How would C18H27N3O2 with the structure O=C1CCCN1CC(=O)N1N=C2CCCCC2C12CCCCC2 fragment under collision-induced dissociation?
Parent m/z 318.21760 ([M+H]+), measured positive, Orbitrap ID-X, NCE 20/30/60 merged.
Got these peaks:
mz[69.03317] = 54 [C4H5O+]
mz[70.06482] = 201 [C4H8N+]
mz[98.05986] = 999 [C5H8NO+]
mz[98.09609] = 43 [C6H12N+]
mz[126.05493] = 577 [C6H8NO2+]
mz[176.14347] = 29 [C12H18N+]
mz[193.17004] = 482 [C12H21N2+]
mz[318.21752] = 546 [C18H28N3O2+]
